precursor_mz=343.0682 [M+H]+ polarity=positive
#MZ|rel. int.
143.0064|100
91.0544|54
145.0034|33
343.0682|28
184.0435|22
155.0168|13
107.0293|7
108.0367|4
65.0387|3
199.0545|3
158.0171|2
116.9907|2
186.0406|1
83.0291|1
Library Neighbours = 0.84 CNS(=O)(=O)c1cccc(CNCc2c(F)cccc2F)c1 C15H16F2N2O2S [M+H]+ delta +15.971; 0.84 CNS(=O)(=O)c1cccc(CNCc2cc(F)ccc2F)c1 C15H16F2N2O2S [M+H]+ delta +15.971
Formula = C15H16ClFN2O2S
Precursor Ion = C15H17ClFN2O2S+
Fragments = 184.0435 C8H10NO2S+; 155.0168 C7H7O2S+; 143.0064 C7H5ClF+; 107.0293 C7H4F+; 91.0544 C7H7+
Smiles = CNS(=O)(=O)c1cccc(CNCc2c(F)cccc2Cl)c1
Instrument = Bruker timsTOF Pro 2
Collision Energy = 20/40/60 eV combined
Ccs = 177.2
